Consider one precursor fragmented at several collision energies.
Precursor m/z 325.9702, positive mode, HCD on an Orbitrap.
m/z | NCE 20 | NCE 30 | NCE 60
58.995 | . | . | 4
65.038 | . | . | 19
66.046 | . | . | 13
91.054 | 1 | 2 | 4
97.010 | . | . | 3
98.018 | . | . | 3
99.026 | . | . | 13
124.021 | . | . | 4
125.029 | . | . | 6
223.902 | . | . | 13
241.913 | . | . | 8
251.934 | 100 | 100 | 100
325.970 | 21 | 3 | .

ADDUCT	[M+H]+
FORMULA	C9H12INO2S
SMILES	CCOC(=O)C(C)(C)c1csc(I)n1
